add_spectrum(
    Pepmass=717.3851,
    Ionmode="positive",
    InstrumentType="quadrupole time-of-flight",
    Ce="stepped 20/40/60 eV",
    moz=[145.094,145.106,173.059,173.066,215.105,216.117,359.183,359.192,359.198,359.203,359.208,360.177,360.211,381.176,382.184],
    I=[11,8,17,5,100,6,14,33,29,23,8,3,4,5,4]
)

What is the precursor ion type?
[2M+H]+
Formula:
C20H26N2O4
Give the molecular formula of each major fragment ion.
359.198 C20H27N2O4+; 215.105 C14H15O2+; 173.059 C11H9O2+
Elucidated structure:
CNC(=O)C1CN(C(=O)Cc2coc3cc(C)c(C(C)C)cc23)CCO1
Exam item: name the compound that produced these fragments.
N-methyl-4-{2-[6-methyl-5-(propan-2-yl)-1-benzofuran-3-yl]acetyl}morpholine-2-carboxamide
